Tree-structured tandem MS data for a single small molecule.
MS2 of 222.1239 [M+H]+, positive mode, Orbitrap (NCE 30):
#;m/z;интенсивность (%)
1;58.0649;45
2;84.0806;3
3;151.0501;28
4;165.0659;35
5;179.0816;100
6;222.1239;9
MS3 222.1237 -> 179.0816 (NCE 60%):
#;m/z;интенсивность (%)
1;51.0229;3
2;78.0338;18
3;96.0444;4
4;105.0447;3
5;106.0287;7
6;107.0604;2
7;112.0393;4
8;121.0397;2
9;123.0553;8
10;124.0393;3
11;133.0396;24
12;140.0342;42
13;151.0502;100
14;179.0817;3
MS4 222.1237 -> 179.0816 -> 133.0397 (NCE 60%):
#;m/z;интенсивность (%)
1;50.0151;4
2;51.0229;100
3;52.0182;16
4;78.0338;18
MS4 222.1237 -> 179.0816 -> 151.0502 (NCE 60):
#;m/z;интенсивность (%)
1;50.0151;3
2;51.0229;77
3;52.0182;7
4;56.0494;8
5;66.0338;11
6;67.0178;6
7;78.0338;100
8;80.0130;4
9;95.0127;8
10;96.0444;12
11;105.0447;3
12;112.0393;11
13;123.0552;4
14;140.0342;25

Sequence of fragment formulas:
C11H16N3O2+ -(C2H5N)-> C9H11N2O2+ -(C2H6O)-> C7H5N2O+
C11H16N3O2+ -(C2H5N)-> C9H11N2O2+ -(C2H4)-> C7H7N2O2+
Composition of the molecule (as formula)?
C11H15N3O2
Structure, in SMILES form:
O=C(O)c1ccc(N2CCCNCC2)nc1
